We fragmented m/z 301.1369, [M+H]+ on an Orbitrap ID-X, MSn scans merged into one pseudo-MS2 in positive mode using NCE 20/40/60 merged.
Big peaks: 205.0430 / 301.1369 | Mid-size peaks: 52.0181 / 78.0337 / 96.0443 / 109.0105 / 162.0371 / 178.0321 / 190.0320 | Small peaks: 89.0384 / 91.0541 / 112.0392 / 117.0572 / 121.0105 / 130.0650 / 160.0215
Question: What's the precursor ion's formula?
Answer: C17H21N2OS+
Question: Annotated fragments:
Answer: 205.0430 C10H9N2OS+; 190.0320 C10H8NOS+; 162.0371 C9H8NS+
Question: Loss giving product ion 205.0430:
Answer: C7H12
Question: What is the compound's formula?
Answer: C17H20N2OS
Question: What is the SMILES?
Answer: O=C(NC1CCCCCC1)c1ccc(-c2ccsc2)nc1
